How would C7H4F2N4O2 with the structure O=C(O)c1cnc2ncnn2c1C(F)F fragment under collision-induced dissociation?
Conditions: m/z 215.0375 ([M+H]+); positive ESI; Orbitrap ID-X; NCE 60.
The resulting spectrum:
68.0239: 121, 73.0080: 74, 85.0505: 39, 95.0348: 93, 113.0454: 290, 119.0348: 129 [C5H3N4+], 137.0454: 1000 [C5H5N4O+], 167.0361: 76 [C6H4FN4O+]
